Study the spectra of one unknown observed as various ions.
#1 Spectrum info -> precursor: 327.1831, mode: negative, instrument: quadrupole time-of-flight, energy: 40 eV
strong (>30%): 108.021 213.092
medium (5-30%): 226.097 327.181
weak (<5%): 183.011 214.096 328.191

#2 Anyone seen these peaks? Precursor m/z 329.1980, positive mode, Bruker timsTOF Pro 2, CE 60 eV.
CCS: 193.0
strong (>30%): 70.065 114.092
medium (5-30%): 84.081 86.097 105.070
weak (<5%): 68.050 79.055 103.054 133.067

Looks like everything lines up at 328.1904 from 327.1831 as [M-H]-; 328.1907 from 329.1980 as [M+H]+ neutral.
Q: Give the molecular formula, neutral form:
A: C18H24N4O2
Q: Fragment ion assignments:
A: from the [M-H]- precursor, 226.097 C13H12N3O-, 108.021 C4H2N3O-
Q: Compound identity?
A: 3,5-dimethyl-N-{1-[2-(morpholin-4-yl)ethyl]-1H-pyrazol-4-yl}benzamide
Q: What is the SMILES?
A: Cc1cc(C)cc(C(=O)Nc2cnn(CCN3CCOCC3)c2)c1
